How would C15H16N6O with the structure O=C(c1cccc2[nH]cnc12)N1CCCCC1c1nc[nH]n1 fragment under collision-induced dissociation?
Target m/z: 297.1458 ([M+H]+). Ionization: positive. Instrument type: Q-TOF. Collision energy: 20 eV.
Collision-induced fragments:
84.081 5
145.040 100
153.113 5
214.072 3
228.114 20
279.135 8
297.146 69
Collision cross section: 167.9
